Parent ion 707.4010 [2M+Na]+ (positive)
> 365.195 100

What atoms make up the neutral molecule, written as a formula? C19H26N4O2. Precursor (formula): C38H52N8NaO4+. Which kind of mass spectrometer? Bruker timsTOF Pro 2. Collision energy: 20/40/60 eV combined. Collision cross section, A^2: 250.0.
